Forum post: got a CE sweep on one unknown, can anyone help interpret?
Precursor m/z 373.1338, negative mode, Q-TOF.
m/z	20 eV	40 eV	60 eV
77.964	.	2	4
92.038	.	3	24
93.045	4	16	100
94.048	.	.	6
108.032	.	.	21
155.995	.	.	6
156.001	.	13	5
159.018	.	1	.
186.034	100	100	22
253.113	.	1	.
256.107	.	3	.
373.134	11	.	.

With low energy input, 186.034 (C6H8N3O2S-) is the prominent product ion; with high energy input, 93.045 (C5H5N2-) is.
ADDUCT	[M-H]-
FRAGMENTS	186.034 C6H8N3O2S-; 156.001 C5H4N2O2S-; 93.045 C5H5N2-; 92.038 C5H4N2-
FORMULA	C18H22N4O3S
SMILES	n1cc(S(=O)(=O)NC)ccc1NC(=O)NC1(c2ccccc2)CCCC1
